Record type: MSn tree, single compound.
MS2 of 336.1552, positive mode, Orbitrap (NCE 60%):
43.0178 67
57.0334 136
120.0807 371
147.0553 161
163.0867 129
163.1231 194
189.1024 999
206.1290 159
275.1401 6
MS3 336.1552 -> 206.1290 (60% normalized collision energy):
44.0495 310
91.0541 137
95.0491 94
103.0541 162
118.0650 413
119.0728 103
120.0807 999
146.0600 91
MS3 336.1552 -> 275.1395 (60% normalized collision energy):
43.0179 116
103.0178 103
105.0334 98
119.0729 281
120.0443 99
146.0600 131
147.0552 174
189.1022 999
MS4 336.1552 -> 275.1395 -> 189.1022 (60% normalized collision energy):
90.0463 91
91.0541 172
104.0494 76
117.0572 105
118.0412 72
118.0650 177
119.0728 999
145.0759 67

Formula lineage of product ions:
C16H22N3O5+ -(C5H6O4)-> C11H16N3O+
C16H22N3O5+ -(CH3NO2)-> C15H19N2O3+ -(C4H6O2)-> C11H13N2O+
ADDUCT	[M+H]+
FORMULA	C16H21N3O5
SMILES	COC(C)(C(=O)O)C(=O)N1CCN(c2ccc(C(N)=O)cc2)CC1
